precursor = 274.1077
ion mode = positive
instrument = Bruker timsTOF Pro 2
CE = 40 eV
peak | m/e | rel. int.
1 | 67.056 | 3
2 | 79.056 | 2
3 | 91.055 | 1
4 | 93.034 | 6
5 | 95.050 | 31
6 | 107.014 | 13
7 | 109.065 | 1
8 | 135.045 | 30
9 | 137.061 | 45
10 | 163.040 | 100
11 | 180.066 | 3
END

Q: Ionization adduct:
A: [M+H]+
Q: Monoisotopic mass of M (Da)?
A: 273.1001
Q: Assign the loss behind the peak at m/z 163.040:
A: C6H9NO
Q: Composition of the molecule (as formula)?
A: C15H15NO4
Q: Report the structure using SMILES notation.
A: O=C(NCCc1ccco1)c1ccc2c(c1)OCCO2
Q: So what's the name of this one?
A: N-[2-(furan-2-yl)ethyl]-2,3-dihydro-1,4-benzodioxine-6-carboxamide
